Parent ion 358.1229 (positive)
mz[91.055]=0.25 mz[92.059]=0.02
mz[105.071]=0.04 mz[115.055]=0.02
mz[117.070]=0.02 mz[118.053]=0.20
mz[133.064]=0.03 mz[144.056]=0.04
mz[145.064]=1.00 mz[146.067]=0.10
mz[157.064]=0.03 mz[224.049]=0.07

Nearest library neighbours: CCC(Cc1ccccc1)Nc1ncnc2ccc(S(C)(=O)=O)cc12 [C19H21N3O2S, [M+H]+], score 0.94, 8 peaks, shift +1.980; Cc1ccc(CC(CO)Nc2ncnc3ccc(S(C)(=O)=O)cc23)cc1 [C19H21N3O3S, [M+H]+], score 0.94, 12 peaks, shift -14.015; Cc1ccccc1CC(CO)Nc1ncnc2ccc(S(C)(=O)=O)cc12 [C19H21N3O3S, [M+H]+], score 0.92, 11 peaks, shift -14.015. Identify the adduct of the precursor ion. [M+H]+. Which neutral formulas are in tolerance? C10H18ClF6N5 (+0.4 ppm), C18H19N3O3S (+2.6 ppm), C12H22Cl2FN5O2 (+6.1 ppm), C8H20ClF4N7S (+8.6 ppm), C8H20F4N5O4P (-9.2 ppm); 86 CHNOPSFCl formulas within 10 ppm. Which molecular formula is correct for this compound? C18H19N3O3S. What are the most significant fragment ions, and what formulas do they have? 224.049 C9H10N3O2S+; 144.056 C8H6N3+; 105.071 C8H9+; 91.055 C7H7+. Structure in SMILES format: CS(=O)(=O)c1ccc2ncnc(NC(CO)Cc3ccccc3)c2c1. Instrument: Bruker timsTOF Pro 2. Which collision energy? 60 eV. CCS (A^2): 183.3.
